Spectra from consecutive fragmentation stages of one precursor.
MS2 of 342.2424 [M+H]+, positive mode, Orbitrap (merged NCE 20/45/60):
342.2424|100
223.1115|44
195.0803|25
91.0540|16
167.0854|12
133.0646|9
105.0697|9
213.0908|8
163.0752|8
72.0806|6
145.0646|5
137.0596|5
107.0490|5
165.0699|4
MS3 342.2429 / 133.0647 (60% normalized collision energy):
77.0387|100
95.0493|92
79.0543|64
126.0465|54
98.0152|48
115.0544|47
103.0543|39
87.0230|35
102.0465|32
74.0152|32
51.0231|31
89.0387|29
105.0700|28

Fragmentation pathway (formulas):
C22H32NO2+, minus C13H23NO gives C9H9O+
{"formula": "C22H31NO2", "class": "Benzenoids > Benzene and substituted derivatives > Diphenylmethanes", "smiles": "CC(C)N(CCC(c1ccccc1)c1cc(CO)ccc1O)C(C)C", "name": "Desfesoterodine"}
